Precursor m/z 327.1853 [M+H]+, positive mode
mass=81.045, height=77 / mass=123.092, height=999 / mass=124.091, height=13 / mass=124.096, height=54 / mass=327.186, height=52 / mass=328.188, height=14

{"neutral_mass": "326.1776", "formula": "C15H26N4O2S", "fragments": "123.092 C7H11N2+, 81.045 C4H5N2+", "groups": "sulfone; tertiary amine; piperazine; pyrazole", "smiles": "CC(C)n1cc(CN2CCN(C3CCS(=O)(=O)C3)CC2)cn1", "instrument": "Bruker timsTOF Pro 2", "collision_energy": "20 eV", "ccs": "176.9"}
